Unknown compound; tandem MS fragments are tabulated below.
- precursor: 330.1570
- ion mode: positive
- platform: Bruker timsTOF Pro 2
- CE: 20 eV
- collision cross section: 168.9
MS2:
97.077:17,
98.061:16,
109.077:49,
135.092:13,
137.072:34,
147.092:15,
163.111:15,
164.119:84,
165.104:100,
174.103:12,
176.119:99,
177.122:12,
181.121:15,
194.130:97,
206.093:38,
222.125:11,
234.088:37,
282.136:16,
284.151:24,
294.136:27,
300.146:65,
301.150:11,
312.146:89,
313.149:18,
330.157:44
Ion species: [M+H]+. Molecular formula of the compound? C16H19N5O3. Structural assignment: c1(C)c(C2OCCC2NCc2nc(-c3ccco3)no2)cnn1C.
